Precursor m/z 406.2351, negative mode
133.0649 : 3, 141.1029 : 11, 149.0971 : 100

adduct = [M+HCOO]-
candidate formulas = C20H31N3O3 (+1.0 ppm), C14H32N7O2P (+3.8 ppm), C15H31F4N3O2 (+4.6 ppm), C20H31F4N (-6.5 ppm), C18H30F3N3O (+7.8 ppm); 20 CHNOPSFCl formulas within 10 ppm
formula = C20H31N3O3
fragments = 149.0971 C10H13O-, 141.1029 C7H13N2O-
smiles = CC(=O)NC1CCCN(C(=O)NCCOc2cccc(C(C)(C)C)c2)C1
instrument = Bruker timsTOF Pro 2
collision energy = 40 eV
ccs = 205.7
